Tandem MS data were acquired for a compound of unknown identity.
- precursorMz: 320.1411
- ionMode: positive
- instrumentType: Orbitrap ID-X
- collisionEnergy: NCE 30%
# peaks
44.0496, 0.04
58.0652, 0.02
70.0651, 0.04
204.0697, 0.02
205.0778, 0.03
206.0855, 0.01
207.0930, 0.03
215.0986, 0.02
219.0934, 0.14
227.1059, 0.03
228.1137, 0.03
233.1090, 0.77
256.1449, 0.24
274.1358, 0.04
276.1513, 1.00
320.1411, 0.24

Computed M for [M+H]+: 320.1411 - 1.0073 = 319.1338
Exam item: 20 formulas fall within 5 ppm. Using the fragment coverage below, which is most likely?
C9H24ClFN5O2P -0.6 ppm, 97%
C8H20ClF2N7O2 +1.0 ppm, 96%
C16H18FN3O3 +1.9 ppm, 100%
C8H22FN5O5S +3.9 ppm, 99%
C12H22F4NO2P +4.4 ppm, 98%
Chosen: C16H18FN3O3. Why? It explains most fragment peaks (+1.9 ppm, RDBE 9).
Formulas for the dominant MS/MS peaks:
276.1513 C15H19FN3O+, loss of carbon dioxide (CO2)
274.1358 C15H17FN3O+, loss of formic acid (or H2O + CO) (CH2O2)
256.1449 C15H18N3O+, loss of CHFO2
233.1090 C13H14FN2O+, loss of C3H5NO2
219.0934 C12H12FN2O+, loss of C4H7NO2
70.0651 C4H8N+, loss of C12H11FN2O3
44.0496 C2H6N+, loss of C14H13FN2O3
Substructures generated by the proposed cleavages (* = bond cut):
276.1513 *c1cn(CC)c2cc(N3CCNCC3)c(F)cc2c1=O
274.1358 *c1cn(CC)c2cc(N3CCNCC3)c(F)cc2c1=O
256.1449 *c1cc2c(=O)c(*)cn(CC)c2cc1N1CCNCC1
70.0651 *CCNCC*
Ontology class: Quinolines and derivatives / Quinoline carboxylic acids
Annotated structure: norfloxacin (C16H18FN3O3), CCn1cc(C(=O)O)c(=O)c2cc(F)c(N3CCNCC3)cc21
